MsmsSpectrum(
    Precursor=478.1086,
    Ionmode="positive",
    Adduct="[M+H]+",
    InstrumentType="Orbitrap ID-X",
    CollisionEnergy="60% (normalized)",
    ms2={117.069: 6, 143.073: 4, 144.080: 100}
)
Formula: C21H23N3O6S2. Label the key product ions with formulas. 144.080 C10H10N+; 143.073 C10H9N+. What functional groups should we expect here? lactam, methoxy, sulfonamide, benzene ring, indole. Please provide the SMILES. COc1ccc(N2C(=O)C(C)CS2(=O)=O)cc1S(=O)(=O)NCCc1c[nH]c2ccccc12.
